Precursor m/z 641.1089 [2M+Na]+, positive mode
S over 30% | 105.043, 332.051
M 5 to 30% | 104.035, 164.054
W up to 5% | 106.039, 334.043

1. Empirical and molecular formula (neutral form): C13H15N3O2S2
2. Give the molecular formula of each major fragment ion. 105.043 C4H6N2Na+
3. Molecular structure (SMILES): Cc1ncc(S(=O)(=O)N2c3ccccc3SCC2C)[nH]1
4. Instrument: Bruker timsTOF Pro 2
5. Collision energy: 60 eV
6. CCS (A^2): 231.6
